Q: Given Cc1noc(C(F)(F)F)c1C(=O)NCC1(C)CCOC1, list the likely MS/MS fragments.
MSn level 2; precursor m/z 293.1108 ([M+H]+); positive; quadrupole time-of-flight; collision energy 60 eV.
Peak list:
Dominant (30-100%): m/z 128.015
Intermediate (5-30%): m/z 68.996	79.056
Minor (0-5%): m/z 81.071 [C6H9+]	82.030	82.066 [C5H8N+]	104.030 [C4H4F2N+]	134.022 [C5H3F3N+]
